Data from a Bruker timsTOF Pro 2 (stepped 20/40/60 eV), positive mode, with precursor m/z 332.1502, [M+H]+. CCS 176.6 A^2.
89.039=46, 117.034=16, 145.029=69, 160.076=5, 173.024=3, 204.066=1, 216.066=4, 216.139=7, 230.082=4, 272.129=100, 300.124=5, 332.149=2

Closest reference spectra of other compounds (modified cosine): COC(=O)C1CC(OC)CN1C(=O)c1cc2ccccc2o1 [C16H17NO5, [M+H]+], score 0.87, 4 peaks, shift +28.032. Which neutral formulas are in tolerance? C11H27ClN3O4P (+0.5 ppm), C18H21NO5 (+2.9 ppm), C16H23F2NO2S (+3.5 ppm); 41 CHNOPSFCl formulas within 10 ppm. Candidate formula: C18H21NO5. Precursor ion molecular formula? C18H22NO5+. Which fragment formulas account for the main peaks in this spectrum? 300.124 C17H18NO4+; 272.129 C16H18NO3+; 230.082 C13H12NO3+; 216.139 C14H18NO+; 216.066 C12H10NO3+; 160.076 C10H10NO+; 145.029 C9H5O2+; 117.034 C8H5O+. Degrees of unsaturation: 9. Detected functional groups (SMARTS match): ester, amide, methoxy, benzene ring. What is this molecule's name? methyl 4-methyl-2-[N-methyl-1-(1-oxo-1H-isochromen-3-yl)formamido]pentanoate. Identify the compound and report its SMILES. COC(=O)C(CC(C)C)N(C)C(=O)c1cc2ccccc2c(=O)o1.
